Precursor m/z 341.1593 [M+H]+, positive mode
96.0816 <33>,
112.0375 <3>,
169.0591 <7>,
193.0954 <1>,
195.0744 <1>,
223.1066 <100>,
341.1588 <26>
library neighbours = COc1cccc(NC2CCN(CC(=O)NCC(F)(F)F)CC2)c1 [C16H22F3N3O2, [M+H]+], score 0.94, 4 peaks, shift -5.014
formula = C16H19F3N4O
fragments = 223.1066 C9H14F3N2O+; 169.0591 C5H8F3N2O+; 96.0816 C6H10N+
groups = amide, tertiary amine, benzene ring, pyrrolidine, imidazole, trifluoromethyl
smiles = O=C(CN1CCCC1Cn1cnc2ccccc21)NCC(F)(F)F
name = 2-{2-[(1H-1,3-benzodiazol-1-yl)methyl]pyrrolidin-1-yl}-N-(2,2,2-trifluoroethyl)acetamide
instrument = Bruker timsTOF Pro 2
collision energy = stepped 20/40/60 eV
ccs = 174.8
